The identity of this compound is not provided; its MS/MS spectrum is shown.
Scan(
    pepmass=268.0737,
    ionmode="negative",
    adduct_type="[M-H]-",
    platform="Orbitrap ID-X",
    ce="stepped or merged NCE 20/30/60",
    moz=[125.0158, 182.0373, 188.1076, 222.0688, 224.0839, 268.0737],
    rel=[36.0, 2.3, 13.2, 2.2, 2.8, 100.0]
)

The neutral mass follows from [M-H]- as 268.0737 + 1.0073 = 269.0810 Da.
Formula: C13H16ClNO3, -3.3 ppm, RDBE 6 (one of 10 candidates at 5 ppm).
Given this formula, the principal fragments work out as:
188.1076 C12H14NO-, loss of CHClO2
125.0158 C7H6Cl-, loss of C6H9NO3
Rough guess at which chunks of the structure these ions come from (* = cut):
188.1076 *c1cc(C)ccc1C(=O)N(C)C(*)CC
125.0158 *c1ccc(C)cc1Cl
Confirmed: CCC(C(=O)O)N(C)C(=O)c1ccc(C)cc1Cl (C13H16ClNO3).
